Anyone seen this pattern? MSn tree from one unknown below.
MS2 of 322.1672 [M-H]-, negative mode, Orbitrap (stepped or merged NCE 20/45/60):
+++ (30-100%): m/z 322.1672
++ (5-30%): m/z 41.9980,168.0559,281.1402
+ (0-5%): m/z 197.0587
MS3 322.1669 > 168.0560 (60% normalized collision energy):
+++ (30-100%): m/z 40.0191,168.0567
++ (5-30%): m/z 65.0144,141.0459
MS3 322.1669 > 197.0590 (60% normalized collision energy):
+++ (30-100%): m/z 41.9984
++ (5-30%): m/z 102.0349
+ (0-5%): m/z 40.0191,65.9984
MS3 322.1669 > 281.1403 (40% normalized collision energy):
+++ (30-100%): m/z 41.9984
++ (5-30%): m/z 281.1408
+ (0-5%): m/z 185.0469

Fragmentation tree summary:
C18H20N5O- -(C8H14N2O)-> C10H6N3-
C18H20N5O- -(C2H3N)-> C16H17N4O-
formula: C18H21N5O
name: N-(CYCLOHEXYLMETHYL)-4-(5-METHYL-1,3,4-OXADIAZOL-2-YL)PHTHALAZIN-1-AMINE
smiles: C1CCCC(CNc2nnc(-c3nnc(C)o3)c3ccccc23)C1
